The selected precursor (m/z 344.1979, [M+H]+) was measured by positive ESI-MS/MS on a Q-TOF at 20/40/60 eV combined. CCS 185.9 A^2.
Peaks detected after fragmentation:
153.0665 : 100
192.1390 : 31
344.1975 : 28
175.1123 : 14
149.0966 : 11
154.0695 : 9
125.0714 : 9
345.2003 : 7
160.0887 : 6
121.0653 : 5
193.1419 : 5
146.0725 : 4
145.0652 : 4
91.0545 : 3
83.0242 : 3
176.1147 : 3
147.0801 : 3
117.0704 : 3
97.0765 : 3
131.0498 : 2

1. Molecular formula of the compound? C19H25N3O3
2. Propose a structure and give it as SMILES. COc1ccc2c(c1)CC(C)N(C(=O)CCCc1nc(C)no1)C2C
